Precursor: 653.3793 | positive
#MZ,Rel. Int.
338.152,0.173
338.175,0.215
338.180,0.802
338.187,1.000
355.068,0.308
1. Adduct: [2M+Na]+
2. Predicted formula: C18H25N3O2
3. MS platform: Bruker timsTOF Pro 2
4. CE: 20 eV
5. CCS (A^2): 235.2
